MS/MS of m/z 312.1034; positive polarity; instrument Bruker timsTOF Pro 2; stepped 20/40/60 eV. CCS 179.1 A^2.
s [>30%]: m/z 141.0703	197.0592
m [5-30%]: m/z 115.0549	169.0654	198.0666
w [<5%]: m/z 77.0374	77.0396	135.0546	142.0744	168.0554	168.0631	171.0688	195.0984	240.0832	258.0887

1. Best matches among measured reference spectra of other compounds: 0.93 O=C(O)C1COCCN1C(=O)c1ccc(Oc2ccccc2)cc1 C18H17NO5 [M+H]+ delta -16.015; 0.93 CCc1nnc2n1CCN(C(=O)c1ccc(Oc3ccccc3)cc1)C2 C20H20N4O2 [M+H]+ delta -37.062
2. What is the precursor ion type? [M+H-NH3]+
3. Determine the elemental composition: C18H17FN2O3
4. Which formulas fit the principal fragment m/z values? 198.0666 C13H10O2+; 197.0592 C13H9O2+; 168.0554 C12H8O+; 141.0703 C11H9+
5. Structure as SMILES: NC(=O)C1CC(F)CN1C(=O)c1cccc(Oc2ccccc2)c1
